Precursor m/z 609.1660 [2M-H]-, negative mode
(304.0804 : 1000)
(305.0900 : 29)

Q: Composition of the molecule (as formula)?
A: C16H13F2NO3
Q: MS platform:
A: Bruker timsTOF Pro 2
Q: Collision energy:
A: 20 eV
Q: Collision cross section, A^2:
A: 236.2
